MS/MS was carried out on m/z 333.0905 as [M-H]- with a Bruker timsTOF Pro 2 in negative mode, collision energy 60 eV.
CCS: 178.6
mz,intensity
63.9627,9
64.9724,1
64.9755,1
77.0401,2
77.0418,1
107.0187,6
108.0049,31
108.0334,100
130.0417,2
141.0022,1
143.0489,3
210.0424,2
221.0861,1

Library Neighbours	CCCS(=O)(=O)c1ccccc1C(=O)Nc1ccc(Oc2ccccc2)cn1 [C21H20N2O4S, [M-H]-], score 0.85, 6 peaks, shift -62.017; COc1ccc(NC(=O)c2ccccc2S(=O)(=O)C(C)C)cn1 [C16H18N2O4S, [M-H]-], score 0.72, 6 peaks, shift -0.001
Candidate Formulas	C15H20ClFO5 (-1.7 ppm), C16H18N2O4S (-2.8 ppm), C13H20Cl2N4O2 (+4.3 ppm), C14H23O5PS (-7.8 ppm), C9H12F2N8O4 (+8.4 ppm); 87 CHNOPSFCl formulas within 10 ppm
Formula	C16H18N2O4S
Groups	amide, sulfone, methoxy, benzene ring, pyridine
Smiles	CCCS(=O)(=O)c1ccccc1C(=O)Nc1ccc(OC)nc1
